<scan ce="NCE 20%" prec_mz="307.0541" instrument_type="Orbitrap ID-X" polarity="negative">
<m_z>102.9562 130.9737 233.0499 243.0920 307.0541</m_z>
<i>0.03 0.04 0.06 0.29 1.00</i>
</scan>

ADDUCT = [M-H]-
NEUTRAL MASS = 308.0619
CANDIDATE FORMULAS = C16H14ClFO3 (-0.6 ppm), C6H12ClF3N6O3 (+0.7 ppm), C12H13ClN6S (+0.9 ppm), C9H13F5N2O2S (-1.3 ppm), C17H12N2O2S (-1.9 ppm); 35 CHNOPSFCl formulas within 5 ppm
FORMULA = C17H12N2O2S
SMILES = N#Cc1ccc(S(=O)(=O)Nc2cccc3ccccc23)cc1
